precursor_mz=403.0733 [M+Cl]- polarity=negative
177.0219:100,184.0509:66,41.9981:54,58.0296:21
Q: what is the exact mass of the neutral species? 368.1040
Molecular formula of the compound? C19H17ClN4O2
Which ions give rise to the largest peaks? 184.0509 C10H6N3O-, 177.0219 C9H6ClN2-, 58.0296 C2H4NO-, 41.9981 CNO-
Indicative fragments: 41.9981 = cyanate
Which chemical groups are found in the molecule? amide; benzene ring; pyrazole; aryl chloride
Please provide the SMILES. NC(=O)CC(NC(=O)c1cn[nH]c1-c1ccccc1Cl)c1ccccc1
Which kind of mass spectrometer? Orbitrap ID-X
Energy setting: NCE 60
